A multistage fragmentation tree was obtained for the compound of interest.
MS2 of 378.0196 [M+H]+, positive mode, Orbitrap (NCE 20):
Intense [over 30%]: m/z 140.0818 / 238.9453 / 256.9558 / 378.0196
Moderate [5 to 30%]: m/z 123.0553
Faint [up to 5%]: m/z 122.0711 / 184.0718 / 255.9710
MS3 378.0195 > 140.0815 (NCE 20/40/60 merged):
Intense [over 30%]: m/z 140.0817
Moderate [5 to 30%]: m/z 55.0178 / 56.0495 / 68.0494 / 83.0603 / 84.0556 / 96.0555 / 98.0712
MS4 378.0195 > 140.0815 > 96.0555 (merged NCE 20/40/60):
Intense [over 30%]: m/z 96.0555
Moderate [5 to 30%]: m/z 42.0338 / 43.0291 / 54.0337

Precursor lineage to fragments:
C14H13BrN5O3+ -(C8H3BrN2O2)-> C6H10N3O+ -(C2H4O)-> C4H6N3+
FORMULA: C14H12BrN5O3
SMILES: O=C1CCC(c2noc(-c3cc(Br)cc4[nH]c(=O)[nH]c34)n2)CN1
